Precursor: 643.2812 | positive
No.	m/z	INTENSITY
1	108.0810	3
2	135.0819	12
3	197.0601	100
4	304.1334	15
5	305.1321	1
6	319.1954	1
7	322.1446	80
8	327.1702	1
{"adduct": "[2M+H]+", "formula": "C20H19NO3", "groups": "amide, alcohol, benzene ring, piperidine, alkyne", "smiles": "C#CC1(O)CCN(C(=O)c2ccccc2Oc2ccccc2)CC1", "name": "4-ethynyl-1-(2-phenoxybenzoyl)piperidin-4-ol", "instrument": "Bruker timsTOF Pro 2", "collision_energy": "40 eV", "ccs": "251.4"}
